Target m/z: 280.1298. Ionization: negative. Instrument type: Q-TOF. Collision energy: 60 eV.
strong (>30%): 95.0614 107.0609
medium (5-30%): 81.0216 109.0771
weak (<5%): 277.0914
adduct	[M-H]-
candidate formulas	C13H19N3O4 (-1.7 ppm), C16H18F3N (-7.3 ppm), C11H24NO5P (-7.6 ppm), C9H23N5OS2 (+9.5 ppm); 17 CHNOPSFCl formulas within 10 ppm
formula	C13H19N3O4
fragments	109.0771 C6H9N2-; 107.0609 C6H7N2-; 95.0614 C5H7N2-; 81.0216 C4H3NO-
smiles	Cc1cc(C)n(CC(=O)N2CCOC(CC(=O)O)C2)n1
